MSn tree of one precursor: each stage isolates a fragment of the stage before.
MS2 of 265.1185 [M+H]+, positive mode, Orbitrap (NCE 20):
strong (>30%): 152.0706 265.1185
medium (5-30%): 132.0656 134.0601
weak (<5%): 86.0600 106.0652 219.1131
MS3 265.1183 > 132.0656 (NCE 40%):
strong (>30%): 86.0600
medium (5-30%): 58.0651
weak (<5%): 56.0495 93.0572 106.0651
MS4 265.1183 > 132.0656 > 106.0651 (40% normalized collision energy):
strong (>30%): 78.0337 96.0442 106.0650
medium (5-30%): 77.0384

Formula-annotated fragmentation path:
C13H17N2O4+ -(C8H7NO)-> C5H10NO3+
{"formula": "C13H16N2O4", "smiles": "O=C(O)C1COCCN1C(=O)CCc1cccnc1"}
